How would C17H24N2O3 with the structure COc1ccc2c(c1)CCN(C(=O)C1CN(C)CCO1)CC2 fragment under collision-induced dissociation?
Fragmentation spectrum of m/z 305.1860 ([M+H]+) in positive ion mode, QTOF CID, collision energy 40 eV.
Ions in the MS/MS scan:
strong (>30%): 100.076
medium (5-30%): 70.066 72.081 149.097 161.097 178.123
weak (<5%): 305.187
Collision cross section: 169.4
